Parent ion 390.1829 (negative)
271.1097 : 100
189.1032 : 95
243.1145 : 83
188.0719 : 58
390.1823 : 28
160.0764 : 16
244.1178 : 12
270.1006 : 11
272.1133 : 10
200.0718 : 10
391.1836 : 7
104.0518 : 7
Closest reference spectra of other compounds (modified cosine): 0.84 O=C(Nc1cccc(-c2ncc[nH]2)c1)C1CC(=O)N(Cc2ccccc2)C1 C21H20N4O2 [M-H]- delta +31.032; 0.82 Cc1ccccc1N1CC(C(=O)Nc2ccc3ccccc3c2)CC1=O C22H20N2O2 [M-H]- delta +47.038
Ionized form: [M-H]-
Which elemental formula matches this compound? C23H25N3O3
Molecular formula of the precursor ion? C23H24N3O3-
Propose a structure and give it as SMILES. Cc1cc(NC(=O)C2CC(=O)N(Cc3ccccc3)C2)ccc1N1CCCC1=O
MS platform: Bruker timsTOF Pro 2
Which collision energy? 40 eV
CCS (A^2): 208.9
